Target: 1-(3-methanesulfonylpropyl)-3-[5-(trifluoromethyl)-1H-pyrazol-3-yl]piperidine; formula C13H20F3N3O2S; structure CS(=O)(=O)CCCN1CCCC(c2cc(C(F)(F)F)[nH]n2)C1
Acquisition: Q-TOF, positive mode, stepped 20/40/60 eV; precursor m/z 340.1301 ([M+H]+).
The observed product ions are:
121.0322:21[C4H9O2S+] 169.0576:8[C8H7F2N2+] 189.0643:8[C8H8F3N2+] 218.0906:9[C9H11F3N3+] 232.1061:27[C10H13F3N3+] 260.1372:7[C12H17F3N3+] 340.1309:100[C13H21F3N3O2S+]
